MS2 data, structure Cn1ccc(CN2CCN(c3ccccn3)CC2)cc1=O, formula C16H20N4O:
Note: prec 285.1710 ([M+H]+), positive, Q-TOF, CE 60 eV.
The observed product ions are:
mass                  relative abundance
78.034                1.000
93.057                0.110
94.065                0.525
95.061                0.226
107.061               0.117
119.061               0.158
121.076               0.518
123.068               0.089
Collision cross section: 168.5
